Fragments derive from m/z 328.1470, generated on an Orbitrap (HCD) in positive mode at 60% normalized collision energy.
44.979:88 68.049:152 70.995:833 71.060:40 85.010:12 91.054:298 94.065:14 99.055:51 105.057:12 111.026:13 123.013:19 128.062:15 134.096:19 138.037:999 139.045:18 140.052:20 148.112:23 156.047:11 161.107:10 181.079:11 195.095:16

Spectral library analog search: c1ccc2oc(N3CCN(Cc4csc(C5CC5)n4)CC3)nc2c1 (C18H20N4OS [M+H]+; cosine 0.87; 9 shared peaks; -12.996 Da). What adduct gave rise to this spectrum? [M+H]+. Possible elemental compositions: C10H17N9O4 (-1.9 ppm), C11H18FN9S (+2.2 ppm), C18H21N3OS (-2.5 ppm), C12H20F3N3O4 (-2.7 ppm), C14H24ClF2NO3 (-4.8 ppm); 22 CHNOPSFCl formulas within 5 ppm. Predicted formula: C18H21N3OS. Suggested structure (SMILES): c1cccc(CN2CCN(Cc3csc(C4CC4)n3)CC2=O)c1.
